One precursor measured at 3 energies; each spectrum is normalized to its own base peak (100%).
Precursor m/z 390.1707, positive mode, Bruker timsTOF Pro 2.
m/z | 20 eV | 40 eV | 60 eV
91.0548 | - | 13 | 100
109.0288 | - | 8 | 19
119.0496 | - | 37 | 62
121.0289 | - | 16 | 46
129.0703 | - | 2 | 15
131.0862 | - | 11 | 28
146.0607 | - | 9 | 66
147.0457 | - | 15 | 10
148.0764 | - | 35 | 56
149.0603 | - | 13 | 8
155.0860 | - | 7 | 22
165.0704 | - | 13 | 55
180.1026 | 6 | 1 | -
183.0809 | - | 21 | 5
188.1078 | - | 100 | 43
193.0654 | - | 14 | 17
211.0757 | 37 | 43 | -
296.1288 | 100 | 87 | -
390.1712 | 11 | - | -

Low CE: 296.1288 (C18H18NO3+) most intense. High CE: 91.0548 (C7H7+) most intense.
Adduct: [M+H]+
Fragments: 296.1288 C18H18NO3+, 211.0757 C14H11O2+, 193.0654 C14H9O+, 188.1078 C12H14NO+, 183.0809 C13H11O+, 165.0704 C13H9+, 155.0860 C12H11+, 149.0603 C9H9O2+
Formula: C24H23NO4
Smiles: CN(CC1COc2ccccc2O1)C(=O)c1ccccc1COc1ccccc1
